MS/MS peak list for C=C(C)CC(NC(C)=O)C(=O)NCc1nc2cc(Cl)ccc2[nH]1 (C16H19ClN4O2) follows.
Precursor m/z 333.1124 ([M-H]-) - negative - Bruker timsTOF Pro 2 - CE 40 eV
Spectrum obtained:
# m/z (Th), abundance
110.0616, 2
151.0071, 21
164.0151, 16
178.0182, 16
180.0337, 100
235.0384, 3
274.0760, 3
291.1037, 3
Ion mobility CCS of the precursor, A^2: 180.4
